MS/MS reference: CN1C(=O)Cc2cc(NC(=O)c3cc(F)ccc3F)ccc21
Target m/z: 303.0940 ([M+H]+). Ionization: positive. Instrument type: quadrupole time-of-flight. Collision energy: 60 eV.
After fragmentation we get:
(77.0383,5) (91.0542,22) (106.0656,4) (113.0199,100) (117.0577,14) (118.0649,9) (119.0608,3) (120.0447,6) (128.0487,3) (133.0755,4) (134.0602,7) (135.0678,3) (141.0150,77) (146.0607,6) (147.0577,19) (149.0473,3) (161.0712,5) (162.0780,6)
Collision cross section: 172.7
